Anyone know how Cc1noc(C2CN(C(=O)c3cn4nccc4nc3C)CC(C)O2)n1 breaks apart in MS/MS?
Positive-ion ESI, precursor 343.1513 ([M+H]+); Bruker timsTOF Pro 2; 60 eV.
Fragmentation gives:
[77.0377, 4]
[78.0335, 23]
[94.0399, 100]
[96.0555, 2]
[104.0500, 3]
[105.0446, 37]
[106.0439, 5]
[132.0557, 38]
[133.0397, 24]
[160.0509, 64]
Ion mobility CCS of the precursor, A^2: 180.9
